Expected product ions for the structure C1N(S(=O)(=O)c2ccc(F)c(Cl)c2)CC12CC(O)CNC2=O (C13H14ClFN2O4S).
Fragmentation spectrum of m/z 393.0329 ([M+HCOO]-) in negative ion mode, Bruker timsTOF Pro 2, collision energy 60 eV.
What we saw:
strong (>30%): 207.964 [C6H4ClFNO2S-]
medium (5-30%): 144.001 77.964 [NO2S-]
weak (<5%): 128.991 [C6H3ClF-] 96.046 126.055 [C6H8NO2-] 144.987 192.953 [C6H3ClFO2S-]
CCS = 178.1
